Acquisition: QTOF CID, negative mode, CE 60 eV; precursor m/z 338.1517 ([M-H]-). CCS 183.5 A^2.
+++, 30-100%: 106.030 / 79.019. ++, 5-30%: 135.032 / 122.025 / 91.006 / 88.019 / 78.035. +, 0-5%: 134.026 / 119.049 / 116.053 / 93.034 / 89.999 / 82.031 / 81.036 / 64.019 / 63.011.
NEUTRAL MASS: 339.1583
FORMULA: C19H21N3O3
SMILES: c1ccccc1CN1CC(O)CC1CNC(=O)c1cc(C#N)oc1C
